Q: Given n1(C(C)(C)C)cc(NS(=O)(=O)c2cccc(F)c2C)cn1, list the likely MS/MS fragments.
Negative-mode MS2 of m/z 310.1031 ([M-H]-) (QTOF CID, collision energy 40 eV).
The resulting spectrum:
strong (>30%): 109.047 173.008
medium (5-30%): 253.034 254.040
weak (<5%): 89.040 189.070 310.104
CCS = 171.2
